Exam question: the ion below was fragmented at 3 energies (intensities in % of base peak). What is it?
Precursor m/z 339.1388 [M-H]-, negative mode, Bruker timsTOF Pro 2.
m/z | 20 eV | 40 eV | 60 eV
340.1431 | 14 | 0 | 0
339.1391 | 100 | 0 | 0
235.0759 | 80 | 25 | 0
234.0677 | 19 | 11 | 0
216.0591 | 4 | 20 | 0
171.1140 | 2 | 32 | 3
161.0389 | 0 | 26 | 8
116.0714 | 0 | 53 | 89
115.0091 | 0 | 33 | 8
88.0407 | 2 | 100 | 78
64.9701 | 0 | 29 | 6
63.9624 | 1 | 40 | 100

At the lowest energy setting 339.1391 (C16H23N2O4S-) is the base peak; at the highest, 63.9624 (O2S-) is.
Q: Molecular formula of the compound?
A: C16H24N2O4S
Q: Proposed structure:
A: COCC(=O)N1CCC(NS(=O)(=O)Cc2ccccc2C)CC1
Q: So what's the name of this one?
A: N-[1-(2-methoxyacetyl)piperidin-4-yl]-1-(2-methylphenyl)methanesulfonamide
